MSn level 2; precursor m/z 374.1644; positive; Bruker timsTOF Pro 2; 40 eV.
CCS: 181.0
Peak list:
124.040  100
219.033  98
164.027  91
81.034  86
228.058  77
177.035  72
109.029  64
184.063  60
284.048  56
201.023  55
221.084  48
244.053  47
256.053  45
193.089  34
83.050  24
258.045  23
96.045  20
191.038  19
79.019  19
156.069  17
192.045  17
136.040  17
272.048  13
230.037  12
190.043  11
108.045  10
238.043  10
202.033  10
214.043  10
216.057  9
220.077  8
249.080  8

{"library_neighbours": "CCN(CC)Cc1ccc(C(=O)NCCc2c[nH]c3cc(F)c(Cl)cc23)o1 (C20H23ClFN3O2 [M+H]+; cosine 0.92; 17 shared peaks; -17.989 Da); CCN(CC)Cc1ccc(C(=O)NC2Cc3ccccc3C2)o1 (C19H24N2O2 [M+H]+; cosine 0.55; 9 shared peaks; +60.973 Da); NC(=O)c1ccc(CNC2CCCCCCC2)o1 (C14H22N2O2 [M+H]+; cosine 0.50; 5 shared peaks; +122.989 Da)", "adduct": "[M+H]+", "formula": "C20H24ClN3O2", "fragments": "219.033 C11H8ClN2O+; 164.027 C9H7ClN+; 124.040 C6H6NO2+", "smiles": "CCN(CC)Cc1ccc(C(=O)NCCc2c[nH]c3c(Cl)cccc23)o1"}
